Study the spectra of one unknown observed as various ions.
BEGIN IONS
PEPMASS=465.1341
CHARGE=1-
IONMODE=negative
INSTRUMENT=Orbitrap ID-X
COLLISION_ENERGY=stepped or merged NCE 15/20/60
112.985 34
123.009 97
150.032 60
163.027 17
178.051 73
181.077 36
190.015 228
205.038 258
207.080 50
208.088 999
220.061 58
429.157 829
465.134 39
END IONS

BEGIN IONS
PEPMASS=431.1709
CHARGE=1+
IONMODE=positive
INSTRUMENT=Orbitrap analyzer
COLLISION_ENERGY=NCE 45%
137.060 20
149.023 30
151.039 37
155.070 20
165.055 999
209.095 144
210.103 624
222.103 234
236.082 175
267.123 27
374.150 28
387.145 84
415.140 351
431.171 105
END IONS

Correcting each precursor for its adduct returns 430.1647 from 465.1341 as [M+Cl]-, 430.1636 from 431.1709 as [M+H]+.
Question: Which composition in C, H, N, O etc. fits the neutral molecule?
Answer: C24H22N4O4
Question: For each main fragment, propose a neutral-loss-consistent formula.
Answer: from the [M+H]+ precursor, 415.140 C23H19N4O4+, 236.082 C14H10N3O+, 222.103 C14H12N3+, 210.103 C13H12N3+, 165.055 C9H9O3+
Question: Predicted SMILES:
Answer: c1cc(-n2cnc3ccccc32)ccc1NC(=O)CNC(=O)c1ccc(OC)c(OC)c1
